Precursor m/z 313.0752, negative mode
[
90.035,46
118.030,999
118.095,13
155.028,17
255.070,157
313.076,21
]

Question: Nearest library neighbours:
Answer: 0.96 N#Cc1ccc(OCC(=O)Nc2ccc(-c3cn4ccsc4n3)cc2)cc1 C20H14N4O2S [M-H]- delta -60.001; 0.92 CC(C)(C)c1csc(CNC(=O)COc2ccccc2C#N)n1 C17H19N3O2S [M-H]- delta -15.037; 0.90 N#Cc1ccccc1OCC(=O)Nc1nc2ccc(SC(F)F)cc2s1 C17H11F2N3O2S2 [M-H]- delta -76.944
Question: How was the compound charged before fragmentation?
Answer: [M-H]-
Question: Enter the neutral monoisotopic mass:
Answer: 314.0822
Question: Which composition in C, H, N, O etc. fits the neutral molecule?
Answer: C17H15ClN2O2
Question: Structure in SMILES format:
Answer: O=C(COc1ccc(C#N)cc1)Nc1c(C)cc(Cl)cc1C
Question: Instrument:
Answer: Bruker timsTOF Pro 2
Question: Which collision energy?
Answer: 20/40/60 eV combined
Question: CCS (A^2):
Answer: 174.0
